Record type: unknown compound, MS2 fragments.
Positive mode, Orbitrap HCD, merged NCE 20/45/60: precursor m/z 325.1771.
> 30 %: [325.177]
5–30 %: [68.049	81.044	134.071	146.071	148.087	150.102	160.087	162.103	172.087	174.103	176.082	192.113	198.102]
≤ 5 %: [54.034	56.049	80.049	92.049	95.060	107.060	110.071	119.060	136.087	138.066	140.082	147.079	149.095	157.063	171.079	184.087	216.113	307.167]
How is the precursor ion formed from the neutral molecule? [M+H]+. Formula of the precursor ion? C17H21N6O+. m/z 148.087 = C8H10N3+. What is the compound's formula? C17H20N6O. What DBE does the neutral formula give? 11. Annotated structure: Cc1cc(NCC2CCC(c3nc(C4CC4)n[nH]3)O2)c(C#N)cn1.
